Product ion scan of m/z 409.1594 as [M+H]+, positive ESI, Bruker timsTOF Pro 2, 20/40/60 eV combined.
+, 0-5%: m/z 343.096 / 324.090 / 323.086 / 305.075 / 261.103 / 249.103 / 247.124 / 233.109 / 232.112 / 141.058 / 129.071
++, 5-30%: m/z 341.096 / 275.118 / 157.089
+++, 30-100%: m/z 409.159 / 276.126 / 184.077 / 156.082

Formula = C23H24N2O3S
Smiles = Cc1ccc2cc(C(=O)Nc3cccc(S(=O)(=O)C4CCCC4)c3)c(C)nc2c1
